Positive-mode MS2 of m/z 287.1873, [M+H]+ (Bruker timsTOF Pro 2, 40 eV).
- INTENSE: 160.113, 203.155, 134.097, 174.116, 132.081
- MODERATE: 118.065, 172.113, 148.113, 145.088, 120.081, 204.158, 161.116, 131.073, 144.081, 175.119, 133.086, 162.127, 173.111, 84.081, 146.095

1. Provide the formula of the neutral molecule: C16H22N4O
2. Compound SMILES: CCC1CN(C)c2ccccc2CN1Cc1nnc(C)o1
